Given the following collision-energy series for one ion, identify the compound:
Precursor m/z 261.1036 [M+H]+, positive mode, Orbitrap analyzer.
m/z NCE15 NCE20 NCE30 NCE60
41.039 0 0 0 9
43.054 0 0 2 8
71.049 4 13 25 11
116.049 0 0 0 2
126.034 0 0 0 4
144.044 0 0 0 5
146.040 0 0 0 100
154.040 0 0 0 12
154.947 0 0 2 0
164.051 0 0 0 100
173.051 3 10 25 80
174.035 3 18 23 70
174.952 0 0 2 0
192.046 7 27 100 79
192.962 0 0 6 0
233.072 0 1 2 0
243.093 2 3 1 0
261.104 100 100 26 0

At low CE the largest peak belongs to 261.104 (C14H14FN2O2+); by high CE, 146.040 (C9H5FN+) is largest.
Give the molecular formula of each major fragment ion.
174.035 C10H5FNO+; 173.051 C10H6FN2+; 146.040 C9H5FN+; 71.049 C4H7O+
What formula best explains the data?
C14H13FN2O2
What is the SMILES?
O=C(NC1CCOC1)c1cc(F)cc2cccnc12
